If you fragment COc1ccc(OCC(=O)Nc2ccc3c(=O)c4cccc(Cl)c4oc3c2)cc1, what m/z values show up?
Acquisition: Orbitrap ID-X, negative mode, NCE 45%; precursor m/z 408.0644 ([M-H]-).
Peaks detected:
m/z	相対強度 (%)
108.0209	100
123.0443	27
145.0510	5
229.0046	8
238.0520	3
244.0158	24
244.9998	28
247.0161	3
284.0107	85
335.0342	32
350.0578	11
408.0669	2
